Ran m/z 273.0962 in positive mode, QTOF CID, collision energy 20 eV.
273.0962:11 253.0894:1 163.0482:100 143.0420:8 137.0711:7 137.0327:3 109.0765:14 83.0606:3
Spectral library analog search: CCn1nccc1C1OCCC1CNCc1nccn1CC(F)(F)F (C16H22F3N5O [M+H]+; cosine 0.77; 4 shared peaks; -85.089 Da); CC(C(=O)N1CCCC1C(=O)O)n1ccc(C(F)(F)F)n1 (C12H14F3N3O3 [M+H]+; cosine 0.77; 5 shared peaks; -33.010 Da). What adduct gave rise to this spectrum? [M+H]+. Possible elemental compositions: C7H17ClN4O5 (+0.6 ppm), C11H11F3N4O (+1.6 ppm), C12H16O7 (-2.5 ppm); 31 CHNOPSFCl formulas within 10 ppm. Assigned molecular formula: C11H11F3N4O. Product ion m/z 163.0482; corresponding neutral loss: C5H6N2O. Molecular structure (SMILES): CC(c1nc(C2CC2)no1)n1ccc(C(F)(F)F)n1.
